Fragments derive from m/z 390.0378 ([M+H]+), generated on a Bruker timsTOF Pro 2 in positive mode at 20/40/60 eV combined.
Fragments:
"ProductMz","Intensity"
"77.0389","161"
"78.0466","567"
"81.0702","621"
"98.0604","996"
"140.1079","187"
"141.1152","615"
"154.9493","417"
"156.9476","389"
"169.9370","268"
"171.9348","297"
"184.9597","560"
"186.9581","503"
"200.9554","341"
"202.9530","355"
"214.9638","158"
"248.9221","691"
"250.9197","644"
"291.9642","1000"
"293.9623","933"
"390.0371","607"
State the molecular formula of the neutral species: C15H20BrNO4S. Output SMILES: COc1ccc(S(=O)(=O)N2CCOC3CCCCC32)cc1Br. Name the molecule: 4-(3-bromo-4-methoxybenzenesulfonyl)-octahydro-2H-1,4-benzoxazine.
